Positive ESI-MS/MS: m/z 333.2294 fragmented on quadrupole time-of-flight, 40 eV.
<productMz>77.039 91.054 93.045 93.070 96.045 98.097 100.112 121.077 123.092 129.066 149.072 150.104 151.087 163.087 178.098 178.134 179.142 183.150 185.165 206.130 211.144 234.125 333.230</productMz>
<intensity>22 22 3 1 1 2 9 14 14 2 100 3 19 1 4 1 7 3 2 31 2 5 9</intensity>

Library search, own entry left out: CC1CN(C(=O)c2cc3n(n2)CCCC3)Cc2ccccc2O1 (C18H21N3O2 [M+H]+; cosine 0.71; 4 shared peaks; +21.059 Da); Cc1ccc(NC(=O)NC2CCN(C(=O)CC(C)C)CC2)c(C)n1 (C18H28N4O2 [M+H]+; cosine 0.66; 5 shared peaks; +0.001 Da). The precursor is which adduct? [M+H]+. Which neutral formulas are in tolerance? C18H28N4O2 (+2.7 ppm), C13H29ClN8 (+5.3 ppm), C15H32N4O2S (-7.4 ppm), C13H26F2N8 (-8.2 ppm), C15H29F5N2 (-8.9 ppm); 14 CHNOPSFCl formulas within 10 ppm. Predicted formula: C18H28N4O2. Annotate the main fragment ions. 234.125 C12H16N3O2+; 206.130 C11H16N3O+; 178.098 C9H12N3O+; 151.087 C8H11N2O+; 149.072 C8H9N2O+; 123.092 C7H11N2+; 121.077 C7H9N2+; 100.112 C6H14N+. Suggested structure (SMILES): CCc1cc(C(=O)N(CC)CC(=O)N2CCCCCC2)c(C)nn1.
